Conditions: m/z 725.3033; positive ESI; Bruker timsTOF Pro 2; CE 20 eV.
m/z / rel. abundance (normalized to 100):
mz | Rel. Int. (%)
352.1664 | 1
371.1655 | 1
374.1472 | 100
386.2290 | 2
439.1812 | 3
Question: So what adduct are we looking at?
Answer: [2M+Na]+
Question: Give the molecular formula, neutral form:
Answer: C20H21N3O3
Question: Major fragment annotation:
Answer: 374.1472 C20H21N3NaO3+
